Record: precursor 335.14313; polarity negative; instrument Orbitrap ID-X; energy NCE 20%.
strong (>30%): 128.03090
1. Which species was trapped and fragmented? [M-H]-
2. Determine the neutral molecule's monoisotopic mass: 336.1510
3. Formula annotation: C15H18F2N6O
4. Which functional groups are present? urea, benzene ring, pyrimidine, aryl fluoride
5. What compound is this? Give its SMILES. CN(C)c1ncc(NC(=O)Nc2cc(F)cc(F)c2)c(N(C)C)n1
